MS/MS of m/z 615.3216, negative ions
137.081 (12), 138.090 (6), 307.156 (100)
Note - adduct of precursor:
[2M-H]-
Elemental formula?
C18H20N4O
Which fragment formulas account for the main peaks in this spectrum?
307.156 C18H19N4O-; 138.090 C8H12NO-; 137.081 C6H9N4-
Report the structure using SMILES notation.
O=C(C1CC12CCc1ccccc12)N1CCC(c2nnc[nH]2)C1
Instrument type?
Bruker timsTOF Pro 2
Which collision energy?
stepped 20/40/60 eV
CCS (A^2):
257.0
